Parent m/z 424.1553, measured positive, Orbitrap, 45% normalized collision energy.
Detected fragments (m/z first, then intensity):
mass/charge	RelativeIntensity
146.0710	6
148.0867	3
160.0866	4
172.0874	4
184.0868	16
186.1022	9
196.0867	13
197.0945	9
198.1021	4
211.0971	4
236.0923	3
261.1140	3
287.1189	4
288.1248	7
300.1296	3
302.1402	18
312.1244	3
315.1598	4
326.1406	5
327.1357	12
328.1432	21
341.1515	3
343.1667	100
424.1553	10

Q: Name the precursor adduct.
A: [M+H]+
Q: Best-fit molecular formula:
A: C20H21N7O2S
Q: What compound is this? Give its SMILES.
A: Cc1ccc(Nc2nccc(N(C)c3ccc4c(C)[nH]nc4c3)n2)cc1S(N)(=O)=O
Q: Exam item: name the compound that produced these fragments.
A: VEGFR-2-IN-6
